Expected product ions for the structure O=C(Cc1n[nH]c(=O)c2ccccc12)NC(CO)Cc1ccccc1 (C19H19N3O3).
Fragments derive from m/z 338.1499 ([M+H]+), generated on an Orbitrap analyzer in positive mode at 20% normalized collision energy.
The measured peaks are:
m/z,Intensität
91.054,12
117.070,26
134.096,29
152.107,15
186.066,15
187.050,15
320.139,100
338.150,30
